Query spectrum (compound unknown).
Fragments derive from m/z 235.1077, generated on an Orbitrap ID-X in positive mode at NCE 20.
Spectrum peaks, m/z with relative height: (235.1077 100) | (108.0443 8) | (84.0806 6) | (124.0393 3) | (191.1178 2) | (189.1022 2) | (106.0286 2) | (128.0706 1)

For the [M+H]+ case the neutral comes to 235.1077 - 1.0073 = 234.1004 Da.
The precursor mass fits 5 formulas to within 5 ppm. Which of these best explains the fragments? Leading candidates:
C12H14N2O3 -0.1 ppm, 100%
C6H15N6O2P +4.3 ppm, 76%
C9H15FN2O4 -5.0 ppm, 29%
On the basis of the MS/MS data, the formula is C12H14N2O3 (-0.1 ppm; 7 rings and double bonds).
Interpretation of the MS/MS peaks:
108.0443 C6H6NO+, loss of C6H9NO2
84.0806 C5H10N+, loss of C7H5NO3; tetrahydropyridinium (piperidine type)
Candidate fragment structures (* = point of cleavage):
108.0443 *C(=O)c1cccnc1
84.0806 *C1CCCCN1*
Best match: c1ccncc1C(=O)N1CCCCC1C(=O)O [C12H14N2O3]
